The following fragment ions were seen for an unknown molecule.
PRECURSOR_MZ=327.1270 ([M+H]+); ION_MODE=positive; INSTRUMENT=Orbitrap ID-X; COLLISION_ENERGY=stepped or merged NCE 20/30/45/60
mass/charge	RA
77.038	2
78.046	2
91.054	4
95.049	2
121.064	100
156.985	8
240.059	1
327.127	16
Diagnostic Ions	121.064 = methoxybenzyl, 91.054 = benzyl/tropylium
Formula	C17H18N4OS
Rdbe	11
Smiles	n1nc(-n2nc(C)cc2C)ccc1SCc1ccc(OC)cc1
